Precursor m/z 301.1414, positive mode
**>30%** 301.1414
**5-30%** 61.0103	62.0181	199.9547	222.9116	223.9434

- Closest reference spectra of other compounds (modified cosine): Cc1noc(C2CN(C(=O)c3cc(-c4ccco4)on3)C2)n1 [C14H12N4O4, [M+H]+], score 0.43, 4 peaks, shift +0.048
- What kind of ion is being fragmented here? [M+Na]+
- Which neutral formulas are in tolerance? C16H22O4 (+1.3 ppm), C14H24F2OS (+2.1 ppm), C17H18N4 (-3.5 ppm), C11H23ClN4O2 (+4.4 ppm); 8 CHNOPSFCl formulas within 5 ppm
- Best-fit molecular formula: C16H22O4
- Unsaturation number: 6
- Instrument: Orbitrap ID-X
- Energy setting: NCE 20%
